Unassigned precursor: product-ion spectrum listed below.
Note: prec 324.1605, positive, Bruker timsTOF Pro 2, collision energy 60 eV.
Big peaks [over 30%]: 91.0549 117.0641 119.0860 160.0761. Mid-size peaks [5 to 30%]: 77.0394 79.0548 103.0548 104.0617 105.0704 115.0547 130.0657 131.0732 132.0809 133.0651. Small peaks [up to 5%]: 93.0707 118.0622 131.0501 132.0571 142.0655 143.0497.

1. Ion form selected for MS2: [M+H]+
2. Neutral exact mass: 323.1521
3. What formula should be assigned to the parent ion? C20H22NO3+
4. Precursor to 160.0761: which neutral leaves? C10H12O2
5. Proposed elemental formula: C20H21NO3
6. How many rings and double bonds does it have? 11
7. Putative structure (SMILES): Cc1ccc(CC(=O)N2CCc3cccc(C(=O)O)c3C2)cc1C
